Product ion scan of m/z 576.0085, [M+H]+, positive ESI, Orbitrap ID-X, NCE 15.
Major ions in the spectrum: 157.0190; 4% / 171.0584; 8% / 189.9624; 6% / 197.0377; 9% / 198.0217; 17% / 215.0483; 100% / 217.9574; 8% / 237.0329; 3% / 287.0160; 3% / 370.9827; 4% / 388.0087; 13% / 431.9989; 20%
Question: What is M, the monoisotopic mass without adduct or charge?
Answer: 575.0021
Question: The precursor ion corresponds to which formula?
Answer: C17H18N7O8S4+
Question: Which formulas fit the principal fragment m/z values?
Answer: 431.9989 C14H14N3O7S3+; 215.0483 C8H11N2O3S+; 197.0377 C8H9N2O2S+
Question: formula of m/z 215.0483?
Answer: C8H11N2O3S+
Question: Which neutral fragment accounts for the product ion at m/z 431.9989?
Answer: C3H4N4OS
Question: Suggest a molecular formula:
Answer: C17H17N7O8S4
Question: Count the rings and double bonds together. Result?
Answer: 13
Question: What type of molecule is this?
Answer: Lactams / Beta lactams
Question: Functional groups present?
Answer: carboxylic acid, amide, lactam, methoxy, thioether
Question: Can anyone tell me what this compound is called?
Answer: cefotetan
Question: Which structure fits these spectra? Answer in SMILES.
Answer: COC1(NC(=O)C2SC(=C(C(N)=O)C(=O)O)S2)C(=O)N2C(C(=O)O)=C(CSc3nnnn3C)CSC21
